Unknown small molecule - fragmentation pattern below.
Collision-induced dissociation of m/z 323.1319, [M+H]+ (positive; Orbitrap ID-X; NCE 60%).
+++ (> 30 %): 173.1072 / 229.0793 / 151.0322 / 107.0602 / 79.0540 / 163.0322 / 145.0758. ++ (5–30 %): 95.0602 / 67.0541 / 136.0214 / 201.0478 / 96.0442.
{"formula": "C18H18N4S", "groups": "aniline nitrogen, benzene ring, pyridine, pyrrolidine, thiazole", "smiles": "c1ccc(N2CC3CCN(c4nc5ccccc5s4)C3C2)nc1"}
